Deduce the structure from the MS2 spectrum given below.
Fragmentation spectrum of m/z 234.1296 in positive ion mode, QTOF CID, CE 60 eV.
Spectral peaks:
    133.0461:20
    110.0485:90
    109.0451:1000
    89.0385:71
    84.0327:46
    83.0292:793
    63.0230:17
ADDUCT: [M+H-NH3]+
FORMULA: C14H19FN2O
SMILES: NCCCC(=O)N(Cc1cccc(F)c1)C1CC1
